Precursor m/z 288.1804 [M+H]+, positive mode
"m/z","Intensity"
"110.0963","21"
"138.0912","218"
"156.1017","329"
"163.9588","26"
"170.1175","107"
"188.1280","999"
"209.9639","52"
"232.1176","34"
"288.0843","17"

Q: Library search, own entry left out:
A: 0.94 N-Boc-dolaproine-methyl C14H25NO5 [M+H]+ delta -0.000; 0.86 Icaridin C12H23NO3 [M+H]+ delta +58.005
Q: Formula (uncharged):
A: C14H25NO5
Q: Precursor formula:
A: C14H26NO5+
Q: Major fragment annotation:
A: 232.1176 C10H18NO5+; 188.1280 C9H18NO3+; 170.1175 C9H16NO2+; 156.1017 C8H14NO2+; 138.0912 C8H12NO+
Q: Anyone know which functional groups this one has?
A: carboxylic acid, methoxy, carbamate, pyrrolidine
Q: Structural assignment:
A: COC(C(C)C(=O)O)C1CCCN1C(=O)OC(C)(C)C
Q: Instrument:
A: Orbitrap ID-X
Q: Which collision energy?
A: 20% (normalized)
